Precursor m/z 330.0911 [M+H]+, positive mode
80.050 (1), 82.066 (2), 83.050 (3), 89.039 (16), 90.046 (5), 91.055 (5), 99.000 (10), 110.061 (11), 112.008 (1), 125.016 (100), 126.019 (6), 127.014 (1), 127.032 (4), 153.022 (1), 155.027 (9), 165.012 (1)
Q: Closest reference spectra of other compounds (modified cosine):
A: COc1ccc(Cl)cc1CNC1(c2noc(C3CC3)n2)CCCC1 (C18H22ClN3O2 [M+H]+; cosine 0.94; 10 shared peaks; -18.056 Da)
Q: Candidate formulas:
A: C11H18F3N3OS2 (-1.6 ppm), C15H17ClFNO4 (+2.5 ppm), C14H12FN7S (-6.3 ppm), C11H13F2N7OS (-9.8 ppm); 70 CHNOPSFCl formulas within 10 ppm
Q: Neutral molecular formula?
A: C15H17ClFNO4
Q: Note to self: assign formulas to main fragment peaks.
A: 91.055 C4H8FO+; 89.039 C4H6FO+; 83.050 C5H7O+
Q: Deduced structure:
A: COc1ccc(Cl)cc1CC(=O)N1CCC(CF)(C(=O)O)C1
Q: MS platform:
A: Bruker timsTOF Pro 2
Q: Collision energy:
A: 60 eV
Q: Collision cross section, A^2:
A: 173.0
